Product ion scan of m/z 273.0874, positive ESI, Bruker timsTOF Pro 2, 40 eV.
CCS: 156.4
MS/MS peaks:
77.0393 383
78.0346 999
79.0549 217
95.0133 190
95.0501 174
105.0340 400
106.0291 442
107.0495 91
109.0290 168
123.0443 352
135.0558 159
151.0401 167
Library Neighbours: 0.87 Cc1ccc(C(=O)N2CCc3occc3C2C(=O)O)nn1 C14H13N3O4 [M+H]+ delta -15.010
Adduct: [M+H]+
Neutral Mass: 272.0797
Formula: C14H12N2O4
Fragments: 123.0443 C7H7O2+; 106.0291 C6H4NO+; 105.0340 C7H5O+; 78.0346 C5H4N+; 77.0393 C6H5+
Rdbe: 10
Groups: carboxylic acid, amide, pyridine, furan
Smiles: O=C(O)C1c2ccoc2CCN1C(=O)c1ccccn1
